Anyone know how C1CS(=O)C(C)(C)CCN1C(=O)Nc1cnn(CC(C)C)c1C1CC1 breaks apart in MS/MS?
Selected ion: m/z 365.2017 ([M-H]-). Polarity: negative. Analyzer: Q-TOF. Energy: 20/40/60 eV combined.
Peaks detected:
160.080=100;142.070=44;365.203=19;289.205=7;73.000=3;74.990=2
Collision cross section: 203.2
